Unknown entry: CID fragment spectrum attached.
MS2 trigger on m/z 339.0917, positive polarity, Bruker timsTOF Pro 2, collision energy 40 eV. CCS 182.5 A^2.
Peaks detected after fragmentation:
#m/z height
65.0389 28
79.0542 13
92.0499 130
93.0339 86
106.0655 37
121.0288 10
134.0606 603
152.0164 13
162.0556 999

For [M+H]+ the neutral molecule weighs 339.0917 - 1.0073 = 338.0844.
Against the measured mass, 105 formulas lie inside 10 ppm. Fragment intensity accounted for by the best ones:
C10H14N10S2 0.0 ppm, 100%
C11H20Cl2N6S -0.9 ppm, 100%
C17H14N4O2S +2.0 ppm, 100%
Both C17H14N4O2S and C10H14N10S2 annotate the same product ions, yet the formula is C17H14N4O2S (+2.0 ppm, RDBE 13).
Reading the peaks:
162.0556 C9H8NO2+, loss of C8H7N3S
134.0606 C8H8NO+, loss of C9H7N3OS
106.0655 C7H8N+, loss of C10H7N3O2S
92.0499 C6H6N+, loss of C11H9N3O2S
Proposed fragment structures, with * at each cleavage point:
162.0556 *C(=O)c1cccc(NC(C)=O)c1
134.0606 *c1cccc(NC(C)=O)c1
92.0499 *Nc1cccc(*)c1
Final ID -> c1cccc(-c2nsc(NC(=O)c3cccc(NC(C)=O)c3)n2)c1 | C17H14N4O2S
